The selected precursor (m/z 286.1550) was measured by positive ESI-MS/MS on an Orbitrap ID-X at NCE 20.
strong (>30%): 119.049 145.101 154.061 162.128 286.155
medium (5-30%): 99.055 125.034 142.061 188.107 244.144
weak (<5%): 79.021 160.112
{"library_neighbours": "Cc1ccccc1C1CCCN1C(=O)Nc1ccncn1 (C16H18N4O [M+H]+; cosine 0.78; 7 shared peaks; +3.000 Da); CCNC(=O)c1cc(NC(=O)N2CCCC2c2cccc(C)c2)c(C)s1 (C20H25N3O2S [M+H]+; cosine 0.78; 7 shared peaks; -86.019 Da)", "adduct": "[M+H]+", "candidate_formulas": "C16H19N3O2 (0.0 ppm), C8H21ClFN7O (-1.0 ppm), C13H23ClF3N (+2.1 ppm), C11H20ClN7 (+3.0 ppm), C10H25Cl2N5 (-3.4 ppm); 11 CHNOPSFCl formulas within 5 ppm", "formula": "C16H19N3O2", "rdbe": "9", "groups": "urea; benzene ring; pyrrolidine", "smiles": "Cc1cc(NC(=O)N2CCC(c3ccccc3C)C2)no1"}
